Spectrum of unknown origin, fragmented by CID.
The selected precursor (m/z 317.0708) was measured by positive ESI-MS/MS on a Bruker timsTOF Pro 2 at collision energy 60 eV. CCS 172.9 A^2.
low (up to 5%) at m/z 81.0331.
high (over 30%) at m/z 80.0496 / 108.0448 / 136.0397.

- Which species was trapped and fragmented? [M+H]+
- Provide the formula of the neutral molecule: C14H12N4O3S
- Give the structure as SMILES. Cc1ccc(C(=O)NCc2nc(-c3ccsc3)no2)c(=O)[nH]1
